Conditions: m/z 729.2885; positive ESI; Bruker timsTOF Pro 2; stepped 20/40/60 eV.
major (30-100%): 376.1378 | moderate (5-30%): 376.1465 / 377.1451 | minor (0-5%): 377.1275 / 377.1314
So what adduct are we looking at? [2M+Na]+
Molecular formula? C18H19N5O3
Best-matching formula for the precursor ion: C36H38N10NaO6+
Peak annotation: 376.1378 C18H19N5NaO3+
